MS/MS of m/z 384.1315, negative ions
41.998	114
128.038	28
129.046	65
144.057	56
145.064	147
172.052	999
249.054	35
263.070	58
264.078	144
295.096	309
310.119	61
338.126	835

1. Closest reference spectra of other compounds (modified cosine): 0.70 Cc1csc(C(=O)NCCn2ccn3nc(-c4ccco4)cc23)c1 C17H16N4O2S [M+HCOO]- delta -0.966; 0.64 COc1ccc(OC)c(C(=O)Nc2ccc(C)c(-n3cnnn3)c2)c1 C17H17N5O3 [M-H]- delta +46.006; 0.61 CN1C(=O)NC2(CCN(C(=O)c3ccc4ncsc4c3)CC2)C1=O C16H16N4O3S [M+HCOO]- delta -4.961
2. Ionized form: [M+HCOO]-
3. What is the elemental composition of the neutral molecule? C17H17N5O3
4. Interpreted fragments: 338.126 C17H16N5O3-, 144.057 C8H6N3-, 41.998 CNO-
5. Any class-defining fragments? 41.998 = cyanate
6. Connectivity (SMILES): COc1cccc(C(=O)Nc2ccc(C)c(-n3cnnn3)c2)c1OC
7. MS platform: Orbitrap ID-X, MSn scans merged into one pseudo-MS2
8. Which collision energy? stepped or merged NCE 20/30/40/60
